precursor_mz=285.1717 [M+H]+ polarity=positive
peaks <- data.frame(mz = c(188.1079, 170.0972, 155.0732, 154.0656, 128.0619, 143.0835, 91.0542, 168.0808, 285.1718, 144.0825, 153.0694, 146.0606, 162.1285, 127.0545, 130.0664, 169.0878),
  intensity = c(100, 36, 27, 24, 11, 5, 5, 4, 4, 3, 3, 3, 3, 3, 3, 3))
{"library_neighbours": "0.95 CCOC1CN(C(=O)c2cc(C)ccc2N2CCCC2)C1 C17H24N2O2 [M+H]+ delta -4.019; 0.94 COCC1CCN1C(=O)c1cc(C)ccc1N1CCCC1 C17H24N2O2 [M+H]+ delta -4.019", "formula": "C16H20N4O", "fragments": "188.1079 C12H14NO+, 170.0972 C12H12N+, 155.0732 C11H9N+", "smiles": "Cc1ccc(N2CCCC2)c(C(=O)Nc2cc(C)n[nH]2)c1", "instrument": "Bruker timsTOF Pro 2", "collision_energy": "stepped 20/40/60 eV", "ccs": "171.6"}
